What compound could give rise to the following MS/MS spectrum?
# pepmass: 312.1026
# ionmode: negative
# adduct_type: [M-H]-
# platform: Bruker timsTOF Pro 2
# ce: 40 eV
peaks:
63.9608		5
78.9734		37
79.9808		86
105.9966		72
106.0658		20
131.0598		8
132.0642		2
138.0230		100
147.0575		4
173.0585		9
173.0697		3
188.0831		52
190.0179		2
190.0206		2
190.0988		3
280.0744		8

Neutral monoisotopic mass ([M-H]-): 312.1026 + 1.0073 = 313.1099 Da
Taking C13H19N3O4S from the 47 candidates at 10 ppm (+0.8 ppm error, RDBE 6).
Main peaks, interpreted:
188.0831 C10H10N3O-, loss of C3H8O3S
138.0230 C3H8NO3S-, loss of C10H10N2O
131.0598 C8H7N2-, loss of C5H11NO4S
106.0658 C7H8N-, loss of C6H10N2O4S
105.9966 C2H4NO2S-, loss of C11H14N2O2
79.9808 H2NO2S-, loss of C13H16N2O2
78.9734 HNO2S-, loss of C13H17N2O2
Substructures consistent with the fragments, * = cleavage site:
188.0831 *NC1CC(=O)N(C)C1c1cccnc1
138.0230 *NS(=O)(=O)CCOC
105.9966 *CCS(=O)(=O)N*
79.9808 *NS(*)(=O)=O
The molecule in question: rac-2-methoxy-N-[(2R,3S)-1-methyl-5-oxo-2-(pyridin-3-yl)pyrrolidin-3-yl]ethane-1-sulfonamide (C13H19N3O4S), SMILES COCCS(=O)(=O)NC1CC(=O)N(C)C1c1cccnc1.
